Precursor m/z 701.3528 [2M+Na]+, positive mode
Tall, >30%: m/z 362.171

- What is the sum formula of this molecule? C17H21N7O
- Instrument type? Bruker timsTOF Pro 2
- Which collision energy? 60 eV
- CCS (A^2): 263.6
